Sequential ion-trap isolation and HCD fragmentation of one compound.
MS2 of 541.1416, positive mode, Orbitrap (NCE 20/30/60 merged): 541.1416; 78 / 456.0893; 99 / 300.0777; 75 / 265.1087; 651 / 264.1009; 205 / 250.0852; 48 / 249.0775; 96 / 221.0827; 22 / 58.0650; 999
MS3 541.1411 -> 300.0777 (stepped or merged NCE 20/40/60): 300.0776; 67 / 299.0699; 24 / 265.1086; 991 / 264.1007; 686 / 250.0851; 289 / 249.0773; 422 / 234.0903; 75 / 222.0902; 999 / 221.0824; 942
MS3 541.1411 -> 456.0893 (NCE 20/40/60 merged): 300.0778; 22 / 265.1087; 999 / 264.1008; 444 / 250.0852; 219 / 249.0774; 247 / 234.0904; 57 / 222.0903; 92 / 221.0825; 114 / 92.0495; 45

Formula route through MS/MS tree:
C25H26ClN6O4S+ -(C4H7NO)-> C21H19ClN5O3S+
By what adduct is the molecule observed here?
[M+H]+
Which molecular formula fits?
C25H25ClN6O4S
SMILES:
COc1ccc(Cl)c(Nc2nc3ccccc3nc2NS(=O)(=O)c2cccc(NC(=O)C(C)(C)N)c2)c1
Which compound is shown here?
Pilaralisib
